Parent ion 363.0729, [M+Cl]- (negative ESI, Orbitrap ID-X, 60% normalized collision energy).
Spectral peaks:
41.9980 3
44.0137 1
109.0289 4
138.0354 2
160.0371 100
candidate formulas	C15H15F3N2O3 (+0.1 ppm), C20H18ClFO (+1.5 ppm), C11H19F6O2P (+2.5 ppm), C8H21ClN8S2 (+4.8 ppm); 40 CHNOPSFCl formulas within 5 ppm
formula	C15H15F3N2O3
precursor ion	C15H15ClF3N2O3-
fragments	109.0289 C6H5O2-
groups	alcohol, urea, benzene ring, furan, trifluoromethyl
smiles	O=C(NCCC(O)c1ccco1)Nc1ccc(C(F)(F)F)cc1
